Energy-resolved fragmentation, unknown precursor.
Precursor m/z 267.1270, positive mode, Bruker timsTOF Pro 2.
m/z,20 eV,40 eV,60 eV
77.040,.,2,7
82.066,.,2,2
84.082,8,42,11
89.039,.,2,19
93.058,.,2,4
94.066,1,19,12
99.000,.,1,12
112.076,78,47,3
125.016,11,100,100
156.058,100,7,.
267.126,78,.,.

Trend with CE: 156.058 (C8H11ClN+) dominant early, 125.016 (C7H6Cl+) dominant late.
1. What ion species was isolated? [M+H]+
2. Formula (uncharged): C14H19ClN2O
3. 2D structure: CN(Cc1ccccc1Cl)C(=O)C1CCNCC1
